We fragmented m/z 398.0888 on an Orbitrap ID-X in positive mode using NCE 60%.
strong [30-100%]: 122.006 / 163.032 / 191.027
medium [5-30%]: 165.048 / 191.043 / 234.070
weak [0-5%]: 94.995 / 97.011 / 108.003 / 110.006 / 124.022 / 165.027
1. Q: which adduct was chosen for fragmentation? [M+H]+
2. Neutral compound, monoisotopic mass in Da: 397.0820
3. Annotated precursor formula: C16H15F3N5O2S+
4. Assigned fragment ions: 234.070 C11H12N3OS+, 191.043 C7H6F3N2O+, 191.027 C9H7N2OS+, 165.048 C8H9N2S+, 165.027 C5H4F3N2O+, 163.032 C8H7N2S+
5. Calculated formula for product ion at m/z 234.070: C11H12N3OS+
6. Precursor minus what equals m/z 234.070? C5H3F3N2O
7. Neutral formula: C16H14F3N5O2S
8. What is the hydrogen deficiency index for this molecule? 11
9. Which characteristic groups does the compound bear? amide; thiophene; pyrazole; trifluoromethyl
10. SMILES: s1cccc1-c1cc(C(=O)NCCn2nc(C(F)(F)F)ccc2=O)n(C)n1
